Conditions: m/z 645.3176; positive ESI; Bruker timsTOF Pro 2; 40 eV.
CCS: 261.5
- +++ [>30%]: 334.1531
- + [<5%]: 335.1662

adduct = [2M+Na]+
formula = C18H21N3O2
